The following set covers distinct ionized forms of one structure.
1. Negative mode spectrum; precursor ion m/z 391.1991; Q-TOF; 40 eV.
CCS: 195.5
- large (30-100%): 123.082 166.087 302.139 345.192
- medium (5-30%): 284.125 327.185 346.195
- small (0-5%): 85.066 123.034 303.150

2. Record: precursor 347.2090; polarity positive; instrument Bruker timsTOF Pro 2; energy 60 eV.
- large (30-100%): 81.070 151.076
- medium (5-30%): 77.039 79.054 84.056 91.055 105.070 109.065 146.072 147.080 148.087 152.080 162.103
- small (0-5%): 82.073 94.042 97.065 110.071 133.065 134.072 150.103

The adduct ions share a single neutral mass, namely 346.2009 from 391.1991 as [M+HCOO]-, 346.2017 from 347.2090 as [M+H]+.
What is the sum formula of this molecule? C18H26N4O3
Q: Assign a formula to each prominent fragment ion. from the [M+H]+ precursor, 162.103 C9H12N3+, 151.076 C9H11O2+, 109.065 C7H9O+, 81.070 C6H9+, 79.054 C6H7+
Predicted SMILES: Cc1oc(C(C)C)cc1C(=O)NCC1CC(c2nncn2C)CC1O
